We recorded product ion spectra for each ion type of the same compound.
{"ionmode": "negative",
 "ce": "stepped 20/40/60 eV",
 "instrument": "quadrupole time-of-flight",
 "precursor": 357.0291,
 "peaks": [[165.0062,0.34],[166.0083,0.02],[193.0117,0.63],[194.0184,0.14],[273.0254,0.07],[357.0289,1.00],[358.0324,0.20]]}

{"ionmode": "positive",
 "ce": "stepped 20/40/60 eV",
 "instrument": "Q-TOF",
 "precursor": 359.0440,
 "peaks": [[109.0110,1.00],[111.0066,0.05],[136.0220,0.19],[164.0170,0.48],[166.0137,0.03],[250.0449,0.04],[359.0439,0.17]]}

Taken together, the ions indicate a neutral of 358.0364 from 357.0291 as [M-H]-, 358.0367 from 359.0440 as [M+H]+.
1. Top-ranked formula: C16H11FN4OS2
2. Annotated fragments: from the [M-H]- precursor, 273.0254 C12H6FN4OS-
3. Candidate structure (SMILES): Fc1ccccc1-c1nnc(SCc2coc(-c3cccs3)n2)[nH]1
